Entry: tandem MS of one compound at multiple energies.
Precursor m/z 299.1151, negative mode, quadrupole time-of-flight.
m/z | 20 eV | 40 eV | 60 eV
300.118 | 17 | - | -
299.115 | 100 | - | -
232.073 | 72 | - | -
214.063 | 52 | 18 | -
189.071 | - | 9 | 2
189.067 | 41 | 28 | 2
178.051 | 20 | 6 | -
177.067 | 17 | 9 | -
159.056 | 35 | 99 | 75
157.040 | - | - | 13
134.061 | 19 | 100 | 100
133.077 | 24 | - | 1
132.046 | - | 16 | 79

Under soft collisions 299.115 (C15H15N4O3-) leads; under hard collisions 134.061 (C8H8NO-) leads.
{"adduct": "[M-H]-", "formula": "C15H16N4O3", "smiles": "c12cc(C(=O)NCc3nc(C4CC4)no3)c(=O)[nH]c1CCC2"}
